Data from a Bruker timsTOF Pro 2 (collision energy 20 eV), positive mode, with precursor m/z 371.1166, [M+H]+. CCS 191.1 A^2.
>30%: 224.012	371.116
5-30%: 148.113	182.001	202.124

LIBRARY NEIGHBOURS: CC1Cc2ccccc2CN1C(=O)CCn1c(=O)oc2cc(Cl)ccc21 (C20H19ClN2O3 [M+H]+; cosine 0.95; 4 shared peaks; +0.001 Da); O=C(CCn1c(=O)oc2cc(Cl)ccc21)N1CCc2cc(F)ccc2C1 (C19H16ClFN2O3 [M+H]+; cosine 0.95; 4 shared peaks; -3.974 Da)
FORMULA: C20H19ClN2O3
RDBE: 12
SMILES: Cc1cccc2c1CCN(C(=O)CCn1c(=O)oc3cc(Cl)ccc31)C2
